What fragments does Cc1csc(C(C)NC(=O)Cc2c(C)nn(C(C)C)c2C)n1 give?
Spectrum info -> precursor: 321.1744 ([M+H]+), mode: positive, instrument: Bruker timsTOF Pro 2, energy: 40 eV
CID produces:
strong (>30%): 109.077 [C6H9N2+] 126.038 [C6H8NS+]
medium (5-30%): 137.072 [C7H9N2O+] 151.124 [C9H15N2+]
weak (<5%): 73.012 154.098 [C7H12N3O+] 180.115 [C9H14N3O+]
Ion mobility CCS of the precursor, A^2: 185.7
